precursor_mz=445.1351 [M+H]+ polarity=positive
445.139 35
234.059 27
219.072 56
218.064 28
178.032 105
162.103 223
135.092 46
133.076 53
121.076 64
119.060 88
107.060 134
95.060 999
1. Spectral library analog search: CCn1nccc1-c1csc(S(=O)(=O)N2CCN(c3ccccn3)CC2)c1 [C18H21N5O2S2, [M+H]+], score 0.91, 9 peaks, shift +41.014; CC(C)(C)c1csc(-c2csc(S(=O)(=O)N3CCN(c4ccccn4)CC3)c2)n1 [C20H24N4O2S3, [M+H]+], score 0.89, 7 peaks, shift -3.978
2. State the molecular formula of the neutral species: C21H24N4O3S2
3. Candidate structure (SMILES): O=S(=O)(c1ccc(-c2cnc(C3CCCC3)o2)s1)N1CCN(c2ccccn2)CC1
4. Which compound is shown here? 1-{[5-(2-CYCLOPENTYL-1,3-OXAZOL-5-YL)THIOPHEN-2-YL]SULFONYL}-4-(PYRIDIN-2-YL)PIPERAZINE
5. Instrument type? Orbitrap ID-X
6. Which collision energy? NCE 45%
